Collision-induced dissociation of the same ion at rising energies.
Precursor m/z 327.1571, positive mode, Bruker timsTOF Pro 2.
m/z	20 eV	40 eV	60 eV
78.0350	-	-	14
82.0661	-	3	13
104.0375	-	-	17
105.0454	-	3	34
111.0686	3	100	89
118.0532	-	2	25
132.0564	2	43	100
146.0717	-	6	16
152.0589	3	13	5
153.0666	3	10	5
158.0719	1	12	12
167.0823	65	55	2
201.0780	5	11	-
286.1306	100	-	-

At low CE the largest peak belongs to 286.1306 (C14H16N5O2+); by high CE, 132.0564 (C7H6N3+) is largest.
adduct: [M+H]+
fragments: 286.1306 C14H16N5O2+; 201.0780 C10H9N4O+; 167.0823 C8H11N2O2+; 158.0719 C9H8N3+; 153.0666 C7H9N2O2+; 146.0717 C8H8N3+; 132.0564 C7H6N3+; 118.0532 C7H6N2+
formula: C16H18N6O2
smiles: Cc1noc(C2COCCN2C2CN(c3ccncc3C#N)C2)n1
name: 4-{3-[3-(3-methyl-1,2,4-oxadiazol-5-yl)morpholin-4-yl]azetidin-1-yl}pyridine-3-carbonitrile
